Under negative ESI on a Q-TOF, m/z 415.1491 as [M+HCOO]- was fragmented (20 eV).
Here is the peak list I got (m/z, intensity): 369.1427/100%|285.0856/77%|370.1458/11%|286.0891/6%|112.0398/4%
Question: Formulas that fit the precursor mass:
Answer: C18H21F3N2O3 (+1.3 ppm), C14H31N2O3PS2 (-1.3 ppm), C13H25ClF2N6S (-2.4 ppm), C21H26N2S2 (-7.7 ppm); 88 CHNOPSFCl formulas within 10 ppm
Question: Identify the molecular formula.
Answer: C18H21F3N2O3
Question: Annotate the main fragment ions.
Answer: 369.1427 C18H20F3N2O3-, 285.0856 C13H12F3N2O2-, 112.0398 C5H6NO2-
Question: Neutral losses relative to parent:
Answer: CH2O2 (formic acid from the adduct) to 369.1427
Question: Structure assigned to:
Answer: 2-(1-hydroxycyclopentyl)-N-{2-oxo-1-[2-(trifluoromethyl)phenyl]pyrrolidin-3-yl}acetamide
Question: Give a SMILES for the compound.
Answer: O=C(CC1(O)CCCC1)NC1CCN(c2ccccc2C(F)(F)F)C1=O
